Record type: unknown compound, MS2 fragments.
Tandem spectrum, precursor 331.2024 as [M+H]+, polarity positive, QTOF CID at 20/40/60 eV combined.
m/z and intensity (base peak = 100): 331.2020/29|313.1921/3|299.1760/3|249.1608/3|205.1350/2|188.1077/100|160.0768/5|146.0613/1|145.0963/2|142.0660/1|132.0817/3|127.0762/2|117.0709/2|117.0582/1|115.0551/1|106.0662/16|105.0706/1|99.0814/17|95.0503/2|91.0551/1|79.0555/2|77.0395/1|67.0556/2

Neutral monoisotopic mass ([M+H]+): 331.2024 - 1.0073 = 330.1951 Da
Of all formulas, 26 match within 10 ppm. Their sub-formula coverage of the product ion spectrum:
C19H26N2O3 +2.4 ppm, 99%
C17H31O4P -2.6 ppm, 81%
C9H24F2N8O3 +3.6 ppm, 77%
C17H23FN6 -5.1 ppm, 82%
m/z 99.0814 fits C19H26N2O3 (as C6H11O+) and rules out C17H23FN6.
Fragment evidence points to C19H26N2O3; deviation +2.4 ppm, 8 rings plus double bonds.
Formulas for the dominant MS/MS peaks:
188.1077 C12H14NO+, loss of C7H13NO2
160.0768 C10H10NO+, loss of C9H17NO2
132.0817 C9H10N+, loss of C10H17NO3
106.0662 C7H8N+, loss of C12H19NO3
99.0814 C6H11O+, loss of C13H16N2O2
The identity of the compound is COCC1(C(=O)NCc2cccc(NC(=O)C3CCC3)c2)CCC1, formula C19H26N2O3.
